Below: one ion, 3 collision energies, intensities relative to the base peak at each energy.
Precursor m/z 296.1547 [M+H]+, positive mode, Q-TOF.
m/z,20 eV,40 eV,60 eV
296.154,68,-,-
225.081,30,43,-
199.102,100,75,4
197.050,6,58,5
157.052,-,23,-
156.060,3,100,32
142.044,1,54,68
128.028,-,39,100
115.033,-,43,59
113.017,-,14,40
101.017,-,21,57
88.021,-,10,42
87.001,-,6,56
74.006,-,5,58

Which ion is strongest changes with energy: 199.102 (C8H15N4S+) at the low end, 128.028 (C4H6N3S+) at the high end.
Fragments: 225.081 C9H13N4OS+, 199.102 C8H15N4S+, 197.050 C7H9N4OS+, 156.060 C6H10N3S+, 142.044 C5H8N3S+, 128.028 C4H6N3S+, 113.017 C4H5N2S+, 101.017 C3H5N2S+
Formula: C13H21N5OS
Smiles: Cc1nsc(N2CCCN(C(=O)NCC3CC3)CC2)n1
